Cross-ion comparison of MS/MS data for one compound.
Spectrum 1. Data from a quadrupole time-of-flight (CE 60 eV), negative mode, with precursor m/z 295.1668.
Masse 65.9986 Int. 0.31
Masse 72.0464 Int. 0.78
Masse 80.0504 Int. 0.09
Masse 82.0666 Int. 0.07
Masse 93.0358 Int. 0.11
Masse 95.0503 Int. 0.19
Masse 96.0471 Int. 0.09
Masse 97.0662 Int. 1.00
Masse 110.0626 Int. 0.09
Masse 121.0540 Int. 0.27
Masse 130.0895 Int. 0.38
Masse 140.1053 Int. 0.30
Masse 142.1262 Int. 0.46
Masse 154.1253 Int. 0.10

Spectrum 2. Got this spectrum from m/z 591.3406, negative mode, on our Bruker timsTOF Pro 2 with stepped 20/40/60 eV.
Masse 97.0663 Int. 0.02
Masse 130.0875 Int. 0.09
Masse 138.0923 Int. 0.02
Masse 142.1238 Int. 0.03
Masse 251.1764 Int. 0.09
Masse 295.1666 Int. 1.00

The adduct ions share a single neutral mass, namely 296.1741 from 295.1668 as [M-H]-; 296.1739 from 591.3406 as [2M-H]-.
{"formula": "C15H24N2O4", "fragments": "from the [M-H]- precursor, 142.1262 C8H16NO-, 130.0895 C6H12NO2-, 121.0540 C7H7NO-, 97.0662 C6H9O-, 72.0464 C3H6NO-", "smiles": "C(NC(=O)C(C)Cc1c(C)noc1C)(C(=O)O)C(C)CC"}
